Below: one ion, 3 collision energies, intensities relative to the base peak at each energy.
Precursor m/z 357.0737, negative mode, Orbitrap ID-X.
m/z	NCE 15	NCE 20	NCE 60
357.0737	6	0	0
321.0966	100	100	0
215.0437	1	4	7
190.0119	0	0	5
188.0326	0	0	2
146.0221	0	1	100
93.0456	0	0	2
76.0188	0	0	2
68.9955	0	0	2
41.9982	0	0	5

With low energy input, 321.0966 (C15H12F3N4O-) is the prominent product ion; with high energy input, 146.0221 (C6H3F3N-) is.
Precursor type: [M+Cl]-
Identify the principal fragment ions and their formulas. 321.0966 C15H12F3N4O-; 146.0221 C6H3F3N-
Empirical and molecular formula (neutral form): C15H13F3N4O
Structure, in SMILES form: O=C(NC1CN(c2ccccn2)C1)c1ccc(C(F)(F)F)nc1
